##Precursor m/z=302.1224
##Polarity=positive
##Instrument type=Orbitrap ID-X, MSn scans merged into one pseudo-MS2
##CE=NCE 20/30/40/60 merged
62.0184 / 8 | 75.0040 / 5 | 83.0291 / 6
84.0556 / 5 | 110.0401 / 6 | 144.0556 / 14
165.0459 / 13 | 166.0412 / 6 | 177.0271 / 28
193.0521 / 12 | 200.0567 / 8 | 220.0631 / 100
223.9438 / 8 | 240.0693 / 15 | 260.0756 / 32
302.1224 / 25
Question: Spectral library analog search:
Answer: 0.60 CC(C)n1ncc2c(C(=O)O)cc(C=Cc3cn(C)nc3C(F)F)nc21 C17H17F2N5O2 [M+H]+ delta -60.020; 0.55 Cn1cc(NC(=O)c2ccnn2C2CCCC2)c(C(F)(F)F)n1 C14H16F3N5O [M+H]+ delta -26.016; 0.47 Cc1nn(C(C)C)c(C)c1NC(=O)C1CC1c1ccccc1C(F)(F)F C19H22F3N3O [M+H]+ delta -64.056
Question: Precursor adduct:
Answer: [M+H]+
Question: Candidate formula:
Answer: C12H14F3N5O
Question: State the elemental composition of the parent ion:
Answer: C12H15F3N5O+
Question: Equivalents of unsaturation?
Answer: 7
Question: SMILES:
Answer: Cc1[nH]nc(C(F)(F)F)c1C(=O)Nc1cnn(C(C)C)c1
